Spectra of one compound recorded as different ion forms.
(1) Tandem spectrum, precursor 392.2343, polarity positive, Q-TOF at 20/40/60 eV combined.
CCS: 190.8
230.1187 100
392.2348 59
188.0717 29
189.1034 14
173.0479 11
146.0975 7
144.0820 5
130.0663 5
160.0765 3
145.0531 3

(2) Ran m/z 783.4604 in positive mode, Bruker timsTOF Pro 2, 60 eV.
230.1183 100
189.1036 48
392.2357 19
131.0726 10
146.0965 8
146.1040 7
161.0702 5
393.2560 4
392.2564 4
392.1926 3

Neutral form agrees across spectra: 391.2270 from 392.2343 as [M+H]+; 391.2266 from 783.4604 as [2M+H]+.
Formula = C24H29N3O2
Fragments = from the [M+H]+ precursor, 230.1187 C14H16NO2+; 189.1034 C11H13N2O+; 188.0717 C11H10NO2+; 146.0975 C10H12N+; 144.0820 C10H10N+
Smiles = CCCn1c(C)c(C(=O)N2CCC(c3ccncc3)CC2)c2cc(OC)ccc21
